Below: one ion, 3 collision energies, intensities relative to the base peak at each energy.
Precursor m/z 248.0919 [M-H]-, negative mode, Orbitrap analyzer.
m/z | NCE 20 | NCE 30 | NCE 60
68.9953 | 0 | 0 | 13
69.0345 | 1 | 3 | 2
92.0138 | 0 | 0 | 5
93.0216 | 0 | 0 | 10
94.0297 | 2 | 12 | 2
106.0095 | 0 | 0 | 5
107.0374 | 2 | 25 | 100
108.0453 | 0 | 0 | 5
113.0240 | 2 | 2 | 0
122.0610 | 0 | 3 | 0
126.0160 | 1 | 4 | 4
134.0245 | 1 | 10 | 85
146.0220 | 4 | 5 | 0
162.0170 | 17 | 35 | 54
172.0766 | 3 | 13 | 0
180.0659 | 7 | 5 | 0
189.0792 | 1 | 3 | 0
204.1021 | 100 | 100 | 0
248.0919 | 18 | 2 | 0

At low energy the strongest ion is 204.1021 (C12H14NO2-), but at high energy 107.0374 (C6H5NO-) outgrows it.
1. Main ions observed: 204.1021 C12H14NO2-; 172.0766 C11H10NO-; 134.0245 C7H4NO2-; 107.0374 C6H5NO-; 94.0297 C5H4NO-
2. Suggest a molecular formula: C13H15NO4
3. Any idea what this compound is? 1-(2-methoxyphenyl)-6-oxopiperidine-3-carboxylic acid
4. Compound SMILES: COc1ccccc1N1CC(C(=O)O)CCC1=O
